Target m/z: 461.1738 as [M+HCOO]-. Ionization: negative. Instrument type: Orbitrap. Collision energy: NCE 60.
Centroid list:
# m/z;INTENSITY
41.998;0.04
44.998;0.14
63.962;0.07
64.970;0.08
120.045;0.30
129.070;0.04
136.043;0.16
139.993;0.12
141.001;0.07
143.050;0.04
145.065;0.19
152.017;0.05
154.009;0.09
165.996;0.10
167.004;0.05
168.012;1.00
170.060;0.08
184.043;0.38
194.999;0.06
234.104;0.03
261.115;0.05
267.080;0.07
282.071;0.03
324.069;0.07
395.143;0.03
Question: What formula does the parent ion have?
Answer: C23H29N2O6S-
Question: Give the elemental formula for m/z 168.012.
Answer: C7H6NO2S-
Question: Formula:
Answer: C22H28N2O4S
Question: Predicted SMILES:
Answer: CCN(CC)S(=O)(=O)c1ccc(CNC(=O)C2(O)CCc3ccccc3C2)cc1
Question: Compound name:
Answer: N-{[4-(diethylsulfamoyl)phenyl]methyl}-2-hydroxy-1,2,3,4-tetrahydronaphthalene-2-carboxamide
